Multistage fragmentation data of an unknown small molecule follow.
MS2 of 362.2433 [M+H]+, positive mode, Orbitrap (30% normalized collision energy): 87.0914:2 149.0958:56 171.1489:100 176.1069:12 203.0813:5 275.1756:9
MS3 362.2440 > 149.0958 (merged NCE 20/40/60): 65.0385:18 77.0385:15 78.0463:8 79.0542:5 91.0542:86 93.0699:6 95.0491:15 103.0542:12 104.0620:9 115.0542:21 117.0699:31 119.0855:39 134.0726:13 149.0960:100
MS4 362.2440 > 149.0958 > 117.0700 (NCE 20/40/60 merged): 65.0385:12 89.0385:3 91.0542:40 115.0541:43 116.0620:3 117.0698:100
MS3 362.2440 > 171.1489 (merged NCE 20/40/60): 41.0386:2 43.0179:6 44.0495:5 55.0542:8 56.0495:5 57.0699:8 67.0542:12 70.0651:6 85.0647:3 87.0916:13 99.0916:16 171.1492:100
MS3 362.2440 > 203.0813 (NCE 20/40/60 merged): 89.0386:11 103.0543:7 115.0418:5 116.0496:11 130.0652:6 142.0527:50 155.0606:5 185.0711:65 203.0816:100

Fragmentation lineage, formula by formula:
C20H32N3O3+ -(C10H19N3O2)-> C10H13O+ -(CH4O)-> C9H9+
C20H32N3O3+ -(C11H13NO2)-> C9H19N2O+
C20H32N3O3+ -(C9H21NO)-> C11H11N2O2+
formula: C20H31N3O3
smiles: COc1ccc(C)cc1C(C)NC(=O)N1CCN(C2CCOCC2)CC1
